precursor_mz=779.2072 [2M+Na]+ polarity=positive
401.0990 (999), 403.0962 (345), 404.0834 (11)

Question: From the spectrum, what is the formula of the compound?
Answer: C17H19ClN4O4
Question: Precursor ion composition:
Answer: C34H38Cl2N8NaO8+
Question: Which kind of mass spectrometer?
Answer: Bruker timsTOF Pro 2
Question: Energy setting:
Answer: 20 eV
Question: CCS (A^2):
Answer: 270.2
